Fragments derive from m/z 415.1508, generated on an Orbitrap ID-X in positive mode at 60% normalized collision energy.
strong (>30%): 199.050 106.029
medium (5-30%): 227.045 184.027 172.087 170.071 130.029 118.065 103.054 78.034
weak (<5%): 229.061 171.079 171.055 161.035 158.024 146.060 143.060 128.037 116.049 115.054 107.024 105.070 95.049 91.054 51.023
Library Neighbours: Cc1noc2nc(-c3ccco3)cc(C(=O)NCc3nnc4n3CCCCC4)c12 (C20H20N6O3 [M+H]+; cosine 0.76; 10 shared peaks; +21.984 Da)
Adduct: [M+H]+
Neutral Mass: 414.1440
Candidate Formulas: C13H28FN6O2PS2 (-0.4 ppm), C18H22F3N4O2P (+0.7 ppm), C22H18N6O3 (-1.2 ppm), C30H19FO (+3.7 ppm); 90 CHNOPSFCl formulas within 5 ppm
Formula: C22H18N6O3
Smiles: Cc1noc2nc(-c3ccco3)cc(C(=O)NCc3ccccc3Cn3cncn3)c12
